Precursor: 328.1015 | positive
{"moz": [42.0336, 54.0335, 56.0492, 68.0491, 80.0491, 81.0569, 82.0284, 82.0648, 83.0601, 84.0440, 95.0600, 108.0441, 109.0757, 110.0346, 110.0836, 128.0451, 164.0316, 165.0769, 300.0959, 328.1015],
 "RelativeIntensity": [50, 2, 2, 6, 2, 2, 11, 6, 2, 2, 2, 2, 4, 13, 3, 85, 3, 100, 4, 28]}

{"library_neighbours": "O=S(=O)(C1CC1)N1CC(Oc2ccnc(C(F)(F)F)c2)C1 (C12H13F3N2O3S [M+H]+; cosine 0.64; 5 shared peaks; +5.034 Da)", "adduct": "[M+H]+", "candidate_formulas": "C13H12F3N5O2 (-0.3 ppm), C11H23ClN3O2PS (+1.6 ppm), C17H20Cl2FN (-4.5 ppm), C10H13N7O6 (+4.6 ppm); 30 CHNOPSFCl formulas within 5 ppm", "formula": "C13H12F3N5O2", "fragments": "165.0769 C7H9N4O+, 110.0346 C4H4N3O+, 82.0284 C4H4NO+, 68.0491 C4H6N+, 42.0336 C2H4N+", "smiles": "Cn1cc(C(=O)N2CC(Oc3ccnc(C(F)(F)F)c3)C2)nn1", "instrument": "Orbitrap ID-X", "collision_energy": "NCE 15/20/30/60 merged"}
